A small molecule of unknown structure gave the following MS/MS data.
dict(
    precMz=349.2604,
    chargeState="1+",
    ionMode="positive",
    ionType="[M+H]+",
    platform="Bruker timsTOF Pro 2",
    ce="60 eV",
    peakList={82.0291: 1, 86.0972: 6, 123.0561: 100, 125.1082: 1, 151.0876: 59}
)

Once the [M+H]+ adduct is accounted for, M = 349.2604 - 1.0073 = 348.2531 Da.
Mass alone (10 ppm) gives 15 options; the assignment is C19H32N4O2, error +1.7 ppm, RDBE 6.
Annotated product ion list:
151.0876 C8H11N2O+, loss of C11H22N2O
123.0561 C6H7N2O+, loss of C13H26N2O
86.0972 C5H12N+, loss of C14H21N3O2
Compound: CCn1nc(C)c(C(=O)NCC2(N3CCCCC3)CCOCC2)c1C; Formula: C19H32N4O2
